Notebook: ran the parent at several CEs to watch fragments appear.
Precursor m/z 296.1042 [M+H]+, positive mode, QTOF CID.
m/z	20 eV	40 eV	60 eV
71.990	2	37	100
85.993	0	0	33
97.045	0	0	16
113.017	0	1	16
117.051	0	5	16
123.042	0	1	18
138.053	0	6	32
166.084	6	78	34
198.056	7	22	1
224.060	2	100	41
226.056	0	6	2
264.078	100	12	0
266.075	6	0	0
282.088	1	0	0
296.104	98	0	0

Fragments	264.078 C10H13F3N3S+; 166.084 C7H11F3N+; 138.053 C5H7F3N+; 123.042 C5H6F3+; 117.051 C6H7F2+; 113.017 C4H5N2S+; 97.045 C6H6F+; 85.993 C2H2N2S+
Formula	C11H16F3N3OS
Smiles	c1(N2CCCC(CC(F)(F)F)C2)nc(COC)ns1
